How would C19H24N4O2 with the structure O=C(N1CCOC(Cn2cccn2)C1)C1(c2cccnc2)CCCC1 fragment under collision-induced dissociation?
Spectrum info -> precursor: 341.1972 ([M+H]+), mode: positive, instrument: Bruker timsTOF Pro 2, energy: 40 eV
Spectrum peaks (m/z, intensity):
92.0503	25
117.0578	2
118.0659	6
131.0735	2
146.0974	100
168.1139	5
CCS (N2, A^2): 174.9
